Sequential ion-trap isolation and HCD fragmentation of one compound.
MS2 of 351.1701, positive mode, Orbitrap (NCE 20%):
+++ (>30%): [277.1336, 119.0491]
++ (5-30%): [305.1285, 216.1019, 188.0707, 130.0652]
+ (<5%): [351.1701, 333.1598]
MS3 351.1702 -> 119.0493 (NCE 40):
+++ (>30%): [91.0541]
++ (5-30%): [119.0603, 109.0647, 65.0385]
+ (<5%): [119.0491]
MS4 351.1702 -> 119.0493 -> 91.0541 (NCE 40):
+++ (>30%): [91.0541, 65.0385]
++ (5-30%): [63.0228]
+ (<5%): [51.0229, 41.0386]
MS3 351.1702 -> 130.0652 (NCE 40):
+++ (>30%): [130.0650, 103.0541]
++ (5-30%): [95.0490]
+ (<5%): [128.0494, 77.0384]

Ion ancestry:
C21H23N2O3+ -(C13H16N2O2)-> C8H7O+ -(CO)-> C7H7+
C21H23N2O3+ -(C12H15NO3)-> C9H8N+
adduct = [M+H]+
formula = C21H22N2O3
class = Benzoic acids and derivatives
smiles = CCOC(=O)C(Cc1c[nH]c2ccccc12)NC(=O)c1ccc(C)cc1
